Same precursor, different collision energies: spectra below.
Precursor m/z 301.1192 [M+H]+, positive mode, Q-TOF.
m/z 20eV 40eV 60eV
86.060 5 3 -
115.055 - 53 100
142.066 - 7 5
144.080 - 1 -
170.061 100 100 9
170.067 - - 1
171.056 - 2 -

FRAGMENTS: 170.061 C11H8NO+
FORMULA: C16H16N2O4
SMILES: O=C(O)C1COCCN1C(=O)c1ccc(-c2ccccc2)[nH]1
